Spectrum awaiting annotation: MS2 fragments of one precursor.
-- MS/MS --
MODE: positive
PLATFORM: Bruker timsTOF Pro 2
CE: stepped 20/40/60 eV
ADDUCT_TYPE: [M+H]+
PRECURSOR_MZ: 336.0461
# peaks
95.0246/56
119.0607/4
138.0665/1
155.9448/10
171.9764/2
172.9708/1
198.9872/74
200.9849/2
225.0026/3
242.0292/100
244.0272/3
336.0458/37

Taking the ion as [M+H]+, the neutral mass is 336.0461 - 1.0073 = 335.0388 Da.
The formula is C13H14BrN5O (+1.9 ppm, RDBE 9).
Product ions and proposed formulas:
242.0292 C9H13BrN3+, loss of C4H2N2O
225.0026 C9H10BrN2+, loss of C4H5N3O
198.9872 C7H8BrN2+, loss of C6H7N3O
155.9448 C5H3BrN+, loss of C8H12N4O
119.0607 C7H7N2+, loss of C6H8BrN3O
95.0246 C4H3N2O+, loss of C9H12BrN3
Substructures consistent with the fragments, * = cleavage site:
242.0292 *N1CCN(c2ccc(Br)cn2)CC1
225.0026 *CCN(CC*)c1ccc(Br)cn1
155.9448 *c1ccc(Br)cn1
95.0246 *C(=O)c1cn[nH]c1
The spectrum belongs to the C13H14BrN5O compound O=C(c1cn[nH]c1)N1CCN(c2ccc(Br)cn2)CC1.
